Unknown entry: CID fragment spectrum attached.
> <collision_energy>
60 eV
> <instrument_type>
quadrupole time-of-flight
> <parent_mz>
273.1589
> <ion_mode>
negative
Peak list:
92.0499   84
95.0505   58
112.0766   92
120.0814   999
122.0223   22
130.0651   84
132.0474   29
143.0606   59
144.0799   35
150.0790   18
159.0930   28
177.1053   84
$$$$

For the [M-H]- case the neutral comes to 273.1589 + 1.0073 = 274.1662 Da.
Candidates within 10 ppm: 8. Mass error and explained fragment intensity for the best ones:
C9H19FN8O -1.5 ppm, 83%
C12H18N8 +2.7 ppm, 84%
C16H22N2O2 -7.1 ppm, 92%
C16H22N2O2 explains the most fragment signal, so it is taken as the formula (-7.1 ppm, 7 rings plus double bonds).
Key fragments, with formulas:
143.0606 C9H7N2-, loss of C7H14O2
130.0651 C9H8N-, loss of C7H13NO2
120.0814 C8H10N-, loss of C8H11NO2
112.0766 C6H10NO-, loss of C10H11NO
92.0499 C6H6N-, loss of C10H15NO2
Here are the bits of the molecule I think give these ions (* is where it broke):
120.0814 *Nc1ccccc1CC
112.0766 *NC(=O)C1CCCC1
92.0499 *Nc1ccccc1*
The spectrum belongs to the C16H22N2O2 compound CCc1ccccc1NC(=O)CNC(=O)C1CCCC1.
